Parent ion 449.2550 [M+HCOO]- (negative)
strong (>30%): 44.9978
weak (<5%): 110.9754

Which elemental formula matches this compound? C24H36O5
Which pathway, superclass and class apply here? Polyketides > Cyclic polyketides > Monacolins and Monacolin derivatives
What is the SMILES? CCC(C)C(=O)OC1CC(C)C=C2C=CC(C)C(CCC3CC(O)CC(=O)O3)C21
Identified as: lovastatin
MS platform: Orbitrap ID-X
Collision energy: 20% (normalized)
